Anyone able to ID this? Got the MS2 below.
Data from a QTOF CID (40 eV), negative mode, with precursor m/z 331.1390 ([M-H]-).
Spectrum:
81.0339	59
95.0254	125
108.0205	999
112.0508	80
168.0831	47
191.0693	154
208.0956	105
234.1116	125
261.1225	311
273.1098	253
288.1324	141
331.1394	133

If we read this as [M-H]-, the neutral should be 331.1390 + 1.0073 = 332.1463 Da.
Taking C14H19F3N4O2 from the 51 candidates at 10 ppm (+0.8 ppm error, RDBE 6).
Product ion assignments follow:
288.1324 C13H17F3N3O-, loss of isocyanic acid (CHNO)
208.0956 C9H13F3NO-, loss of C5H5N3O
191.0693 C9H10F3O-, loss of C5H8N4O
108.0205 C4H2N3O-, loss of C10H16F3NO
95.0254 C4H3N2O-, loss of C10H15F3N2O
The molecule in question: N-[1-(carbamoylmethyl)-1H-pyrazol-4-yl]-2-[4-(trifluoromethyl)cyclohexyl]acetamide (C14H19F3N4O2), SMILES NC(=O)Cn1cc(NC(=O)CC2CCC(C(F)(F)F)CC2)cn1.
